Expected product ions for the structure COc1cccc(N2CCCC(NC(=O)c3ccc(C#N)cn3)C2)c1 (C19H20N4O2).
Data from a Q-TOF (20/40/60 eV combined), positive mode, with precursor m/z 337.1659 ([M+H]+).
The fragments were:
mz,intensity,formula
77.039,6,C6H5+
103.030,10,C6H3N2+
107.050,11,C7H7O+
118.065,4,C8H8N+
134.061,17,C8H8NO+
136.076,7,C8H10NO+
146.061,3,C9H8NO+
146.097,8,C10H12N+
147.068,3,
147.105,10,C10H13N+
148.076,5,C9H10NO+
160.076,9,C10H10NO+
162.092,22,C10H12NO+
174.092,4,C11H12NO+
175.100,16,C9H11N4+
188.107,14,C12H14NO+
190.123,100,C12H16NO+
196.133,3,
214.098,6,C12H12N3O+
337.166,77,C19H21N4O2+
